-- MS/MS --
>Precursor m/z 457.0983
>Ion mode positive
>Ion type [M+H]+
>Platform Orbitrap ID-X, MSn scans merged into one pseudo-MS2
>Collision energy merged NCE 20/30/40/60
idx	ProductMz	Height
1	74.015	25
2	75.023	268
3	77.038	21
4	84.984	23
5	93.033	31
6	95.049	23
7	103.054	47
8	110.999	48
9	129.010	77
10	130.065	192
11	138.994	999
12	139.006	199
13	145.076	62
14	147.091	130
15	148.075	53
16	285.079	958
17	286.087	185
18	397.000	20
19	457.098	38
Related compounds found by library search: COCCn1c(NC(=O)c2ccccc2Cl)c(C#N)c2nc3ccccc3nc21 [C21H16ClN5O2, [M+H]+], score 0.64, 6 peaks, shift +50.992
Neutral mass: 456.0911
Predicted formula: C23H21ClN2O4S
Which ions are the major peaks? 285.079 C16H14ClN2O+; 147.091 C9H11N2+; 138.994 C7H4ClO+; 130.065 C9H8N+; 75.023 C6H3+
Give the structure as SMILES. COc1ccc(S(=O)(=O)N2CCCc3cc(NC(=O)c4ccccc4Cl)ccc32)cc1
